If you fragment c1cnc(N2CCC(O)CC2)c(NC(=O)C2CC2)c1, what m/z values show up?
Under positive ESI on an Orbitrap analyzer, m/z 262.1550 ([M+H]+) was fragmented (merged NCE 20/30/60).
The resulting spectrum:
ion 41.0384: 78 <C3H5+>
ion 53.0383: 49 <C4H5+>
ion 69.0331: 376 <C4H5O+>
ion 81.0331: 251 <C5H5O+>
ion 120.0551: 36 <C6H6N3+>
ion 122.0708: 257 <C6H8N3+>
ion 123.0547: 77 <C6H7N2O+>
ion 132.0439: 90 <C8H6NO+>
ion 136.0865: 23 <C7H10N3+>
ion 148.0864: 58 <C8H10N3+>
ion 151.0862: 195 <C8H11N2O+>
ion 176.0814: 26 <C9H10N3O+>
ion 176.1180: 236 <C10H14N3+>
ion 190.0972: 55 <C10H12N3O+>
ion 192.1130: 29 <C10H14N3O+>
ion 194.1285: 409 <C10H16N3O+>
ion 205.1331: 27
ion 244.1442: 60 <C14H18N3O+>
ion 262.1548: 1000 <C14H20N3O2+>
